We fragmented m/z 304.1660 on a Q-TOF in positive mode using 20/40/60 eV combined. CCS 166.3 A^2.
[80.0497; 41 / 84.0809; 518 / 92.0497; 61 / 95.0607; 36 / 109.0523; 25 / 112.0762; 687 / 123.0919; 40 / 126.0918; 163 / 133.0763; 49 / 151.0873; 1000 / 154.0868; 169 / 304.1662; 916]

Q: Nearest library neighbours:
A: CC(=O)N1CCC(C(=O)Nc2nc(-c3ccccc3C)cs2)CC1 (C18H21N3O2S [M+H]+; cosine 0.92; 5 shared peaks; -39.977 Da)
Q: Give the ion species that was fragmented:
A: [M+H]+
Q: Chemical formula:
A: C16H21N3O3
Q: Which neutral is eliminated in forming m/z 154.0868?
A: C8H10N2O
Q: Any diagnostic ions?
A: 84.0809 = tetrahydropyridinium (piperidine type)
Q: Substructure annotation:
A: amide, pyridine, piperidine
Q: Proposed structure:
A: CC(=O)N1CCCC(C(=O)N2CCOc3nc(C)ccc32)C1
